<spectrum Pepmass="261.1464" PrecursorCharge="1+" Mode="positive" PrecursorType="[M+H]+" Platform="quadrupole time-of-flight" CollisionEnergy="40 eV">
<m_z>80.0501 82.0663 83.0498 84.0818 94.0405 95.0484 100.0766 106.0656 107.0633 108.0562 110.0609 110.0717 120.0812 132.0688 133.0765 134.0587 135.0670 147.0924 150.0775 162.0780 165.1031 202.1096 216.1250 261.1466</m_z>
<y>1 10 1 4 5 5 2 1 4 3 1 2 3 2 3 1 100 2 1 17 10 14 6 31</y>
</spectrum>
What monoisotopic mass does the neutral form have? 260.1386. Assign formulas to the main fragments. 202.1096 C10H12N5+; 162.0780 C7H8N5+; 135.0670 C6H7N4+. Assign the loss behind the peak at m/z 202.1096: C2H5NO. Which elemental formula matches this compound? C12H16N6O. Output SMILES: Cc1nc2ccc(N3CC(C)C(C(N)=O)C3)nn2n1.
